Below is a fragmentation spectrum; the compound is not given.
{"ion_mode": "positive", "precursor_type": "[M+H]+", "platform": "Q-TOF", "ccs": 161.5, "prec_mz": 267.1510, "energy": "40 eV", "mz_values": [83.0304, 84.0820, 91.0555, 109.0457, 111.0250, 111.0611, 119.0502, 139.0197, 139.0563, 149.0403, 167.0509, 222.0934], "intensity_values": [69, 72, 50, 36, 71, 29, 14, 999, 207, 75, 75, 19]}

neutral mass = 266.1431
precursor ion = C14H20FN2O2+
fragments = 149.0403 C9H6FO+; 139.0563 C8H8FO+; 139.0197 C7H4FO2+
diagnostic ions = 109.0457 = fluorobenzyl
formula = C14H19FN2O2
rdbe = 6
groups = amide; secondary amine; benzene ring; pyrrolidine; aryl fluoride
smiles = CCOc1c(F)cccc1C(=O)NCC1CCCN1
name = 2-ethoxy-3-fluoro-N-[(pyrrolidin-2-yl)methyl]benzamide
